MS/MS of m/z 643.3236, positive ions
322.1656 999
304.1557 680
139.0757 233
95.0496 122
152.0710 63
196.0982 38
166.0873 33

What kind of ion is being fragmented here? [2M+H]+. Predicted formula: C17H23NO5. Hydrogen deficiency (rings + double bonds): 7. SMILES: Cc1ccccc1OCC(=O)NCC(C(=O)O)C1CCOCC1. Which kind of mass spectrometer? Bruker timsTOF Pro 2. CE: stepped 20/40/60 eV. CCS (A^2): 247.5.
